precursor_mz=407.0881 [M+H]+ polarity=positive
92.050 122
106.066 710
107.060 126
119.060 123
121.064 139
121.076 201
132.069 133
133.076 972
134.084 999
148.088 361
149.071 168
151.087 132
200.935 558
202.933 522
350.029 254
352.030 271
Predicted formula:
C18H20BrFN4O
Which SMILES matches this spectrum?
CN1CCN(c2ccc(CNC(=O)c3cc(Br)ccc3F)cn2)CC1
Instrument:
Bruker timsTOF Pro 2
Which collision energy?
60 eV
Collision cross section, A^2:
195.6
